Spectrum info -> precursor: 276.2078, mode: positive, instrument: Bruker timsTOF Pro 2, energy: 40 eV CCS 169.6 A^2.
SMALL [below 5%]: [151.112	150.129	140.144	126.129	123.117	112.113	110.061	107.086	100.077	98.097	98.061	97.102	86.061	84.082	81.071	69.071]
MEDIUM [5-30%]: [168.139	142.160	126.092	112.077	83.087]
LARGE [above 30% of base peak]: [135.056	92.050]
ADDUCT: [M+H]+
PRECURSOR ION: C16H26N3O+
FORMULA: C16H25N3O
RDBE: 6
SMILES: CC(C)(C)CC1CCCN1C(=O)NCc1ccccn1
